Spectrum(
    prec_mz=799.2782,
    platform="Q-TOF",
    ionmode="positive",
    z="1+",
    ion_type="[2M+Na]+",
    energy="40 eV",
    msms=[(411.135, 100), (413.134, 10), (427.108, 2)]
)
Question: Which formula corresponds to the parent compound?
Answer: C20H24N2O4S
Question: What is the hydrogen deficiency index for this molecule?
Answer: 10
